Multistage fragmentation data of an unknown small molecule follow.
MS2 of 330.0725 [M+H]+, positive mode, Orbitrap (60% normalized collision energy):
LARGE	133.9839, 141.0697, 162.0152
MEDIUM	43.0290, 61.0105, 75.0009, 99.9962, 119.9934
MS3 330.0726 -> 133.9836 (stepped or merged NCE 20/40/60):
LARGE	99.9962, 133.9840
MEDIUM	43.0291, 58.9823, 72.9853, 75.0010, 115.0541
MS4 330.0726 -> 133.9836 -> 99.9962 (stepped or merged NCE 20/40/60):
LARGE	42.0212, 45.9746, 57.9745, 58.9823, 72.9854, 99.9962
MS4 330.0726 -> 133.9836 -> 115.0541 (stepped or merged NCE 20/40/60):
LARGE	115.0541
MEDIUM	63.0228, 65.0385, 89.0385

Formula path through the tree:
C16H16N3OS2+ -(C14H12O)-> C2H4N3S2+ -(H2S)-> C2H2N3S+
Formula: C16H15N3OS2
Smiles: CCSc1nnc(NC(=O)Cc2cccc3ccccc23)s1
